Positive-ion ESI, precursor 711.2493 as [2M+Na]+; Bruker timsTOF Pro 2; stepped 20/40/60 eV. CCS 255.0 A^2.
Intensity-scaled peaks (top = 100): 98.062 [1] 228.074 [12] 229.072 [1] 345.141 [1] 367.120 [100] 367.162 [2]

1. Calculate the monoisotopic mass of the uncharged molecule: 344.1307
2. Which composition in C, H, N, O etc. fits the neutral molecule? C17H20N4O2S
3. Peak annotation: 228.074 C10H11N3NaO2+
4. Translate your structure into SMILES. Cc1nc(C)c(C(C)NC(=O)c2cccc(N3CCNC3=O)c2)s1
